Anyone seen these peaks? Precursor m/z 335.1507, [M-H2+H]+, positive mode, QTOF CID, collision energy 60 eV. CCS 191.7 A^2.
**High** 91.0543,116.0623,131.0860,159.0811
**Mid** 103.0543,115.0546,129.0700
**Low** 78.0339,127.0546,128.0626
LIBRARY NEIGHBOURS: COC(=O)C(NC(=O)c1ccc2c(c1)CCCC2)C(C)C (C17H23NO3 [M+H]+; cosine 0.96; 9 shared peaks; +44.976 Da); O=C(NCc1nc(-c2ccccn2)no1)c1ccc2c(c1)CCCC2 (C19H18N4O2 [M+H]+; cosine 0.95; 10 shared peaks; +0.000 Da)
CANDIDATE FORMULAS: C11H21F5N4O2 (+1.8 ppm), C18H25ClN2O2 (-4.1 ppm), C11H25ClN8S (-6.2 ppm), C12H25FN6S2 (+7.3 ppm); 45 CHNOPSFCl formulas within 10 ppm
FORMULA: C18H25ClN2O2
SMILES: Cc1ccc(C(=O)N2CCC(C3CC(N)CCO3)CC2)c(Cl)c1
